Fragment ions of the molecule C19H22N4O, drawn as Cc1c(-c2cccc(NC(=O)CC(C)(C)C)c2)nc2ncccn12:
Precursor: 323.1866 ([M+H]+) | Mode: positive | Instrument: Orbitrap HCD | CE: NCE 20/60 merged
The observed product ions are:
No.|MZ|Abundance|ion
1|57.0697|11|C4H9+
2|130.0649|6|
3|208.0868|4|C13H10N3+
4|209.0594|2|
5|210.0901|4|
6|224.1058|12|
7|225.1136|67|C13H13N4+
8|226.0976|4|
9|249.1136|6|C15H13N4+
10|265.1085|9|C15H13N4O+
11|267.1243|15|C15H15N4O+
12|323.1864|100|C19H23N4O+
